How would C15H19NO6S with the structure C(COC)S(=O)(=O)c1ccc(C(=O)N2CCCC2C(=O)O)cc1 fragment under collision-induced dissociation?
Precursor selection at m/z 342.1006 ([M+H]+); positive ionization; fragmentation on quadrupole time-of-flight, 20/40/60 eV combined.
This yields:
S over 30%: [227.0380 [C10H11O4S+]]
M 5 to 30%: [77.0401 [C6H5+], 105.0352, 121.0292, 296.0958 [C14H18NO4S+], 342.1016 [C15H20NO6S+]]
W up to 5%: [70.0657 [C4H8N+], 135.0451]
Ion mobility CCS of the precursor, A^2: 175.8
